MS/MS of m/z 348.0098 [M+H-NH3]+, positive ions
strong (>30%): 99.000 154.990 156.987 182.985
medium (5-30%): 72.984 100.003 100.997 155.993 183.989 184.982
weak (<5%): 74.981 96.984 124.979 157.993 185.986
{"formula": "C16H13ClN2O4S", "fragments": "182.985 C8H4ClO3+; 154.990 C7H4ClO2+; 99.000 C5H4Cl+", "smiles": "NC(=O)c1c(NC(=O)c2cc(Cl)c3c(c2)OCO3)sc2c1CCC2", "instrument": "Bruker timsTOF Pro 2", "collision_energy": "60 eV", "ccs": "176.8"}
